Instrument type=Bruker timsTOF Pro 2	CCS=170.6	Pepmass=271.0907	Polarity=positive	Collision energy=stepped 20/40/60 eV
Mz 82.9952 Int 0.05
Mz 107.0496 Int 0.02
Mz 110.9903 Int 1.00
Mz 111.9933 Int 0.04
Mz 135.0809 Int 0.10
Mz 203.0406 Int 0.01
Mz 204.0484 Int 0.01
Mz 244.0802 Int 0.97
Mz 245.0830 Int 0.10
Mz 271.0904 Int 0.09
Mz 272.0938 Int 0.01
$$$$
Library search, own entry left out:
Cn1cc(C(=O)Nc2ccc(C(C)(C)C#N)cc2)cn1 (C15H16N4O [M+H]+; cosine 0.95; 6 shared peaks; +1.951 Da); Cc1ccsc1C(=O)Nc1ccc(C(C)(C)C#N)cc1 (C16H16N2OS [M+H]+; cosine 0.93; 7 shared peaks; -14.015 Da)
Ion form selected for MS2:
[M+H]+
What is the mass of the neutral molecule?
270.0827
Which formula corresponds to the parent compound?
C15H14N2OS
Fragment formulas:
244.0802 C14H14NOS+; 110.9903 C5H3OS+; 82.9952 C4H3S+
Can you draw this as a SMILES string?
C(C)(C)(C#N)c1ccc(NC(=O)c2cccs2)cc1
